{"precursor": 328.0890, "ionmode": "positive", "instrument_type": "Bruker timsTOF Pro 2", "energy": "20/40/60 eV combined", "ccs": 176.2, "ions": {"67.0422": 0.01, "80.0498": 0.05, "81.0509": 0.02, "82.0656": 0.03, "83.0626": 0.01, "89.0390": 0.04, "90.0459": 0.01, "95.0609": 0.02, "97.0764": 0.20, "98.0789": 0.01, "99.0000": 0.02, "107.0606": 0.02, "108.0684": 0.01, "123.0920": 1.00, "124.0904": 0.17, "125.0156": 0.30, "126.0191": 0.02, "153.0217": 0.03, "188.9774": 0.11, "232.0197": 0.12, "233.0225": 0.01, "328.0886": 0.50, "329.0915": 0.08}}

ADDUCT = [M+H]+
FORMULA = C14H18ClN3O2S
SMILES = Cc1ccc(S(=O)(=O)NC(C)c2cn(C)nc2C)cc1Cl
